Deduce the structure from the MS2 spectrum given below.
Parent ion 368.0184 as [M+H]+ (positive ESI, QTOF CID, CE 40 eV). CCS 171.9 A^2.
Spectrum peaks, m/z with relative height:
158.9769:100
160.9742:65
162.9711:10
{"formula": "C13H10Cl2F3N3O2", "smiles": "CN(Cc1nc(C(F)(F)F)no1)C(=O)Cc1c(Cl)cccc1Cl", "name": "2-(2,6-dichlorophenyl)-N-methyl-N-{[3-(trifluoromethyl)-1,2,4-oxadiazol-5-yl]methyl}acetamide"}
